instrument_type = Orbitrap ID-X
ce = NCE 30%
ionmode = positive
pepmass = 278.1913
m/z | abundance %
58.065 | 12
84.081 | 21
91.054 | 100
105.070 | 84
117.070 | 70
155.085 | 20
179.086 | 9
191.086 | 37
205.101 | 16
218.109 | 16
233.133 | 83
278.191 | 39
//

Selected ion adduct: [M+H]+
Which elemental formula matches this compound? C20H23N
Neutral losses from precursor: C2H7N (dimethylamine or ethylamine) to 233.133
Class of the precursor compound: Benzenoids > Dibenzocycloheptenes
Putative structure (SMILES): CN(C)CCC=C1c2ccccc2CCc2ccccc21
Proposed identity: amitriptyline
